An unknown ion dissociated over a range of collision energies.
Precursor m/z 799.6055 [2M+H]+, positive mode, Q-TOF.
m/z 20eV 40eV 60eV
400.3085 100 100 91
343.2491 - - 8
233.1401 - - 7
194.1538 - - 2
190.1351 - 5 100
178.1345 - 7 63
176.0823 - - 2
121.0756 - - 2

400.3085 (C23H38N5O+) dominates at low energy and 190.1351 (C11H16N3+) at high energy.
Product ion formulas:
400.3085 C23H38N5O+, 190.1351 C11H16N3+, 178.1345 C10H16N3+
MolecularFormula:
C23H37N5O
SMILES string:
CN1CCN(c2ccc(CNC(=O)N3CCCC4(CCCCC4)CC3)cn2)CC1
